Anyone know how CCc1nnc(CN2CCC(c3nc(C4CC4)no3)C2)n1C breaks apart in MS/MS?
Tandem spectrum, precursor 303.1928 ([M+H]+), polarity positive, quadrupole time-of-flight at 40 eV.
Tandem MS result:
High (above 30% of base peak): 192.114 [C10H14N3O+]	95.061 [C5H7N2+]
Mid (5-30%): 110.061	82.066 [C5H8N+]	112.087 [C5H10N3+]
Low (below 5%): 83.050	124.088 [C6H10N3+]
CCS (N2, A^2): 172.6
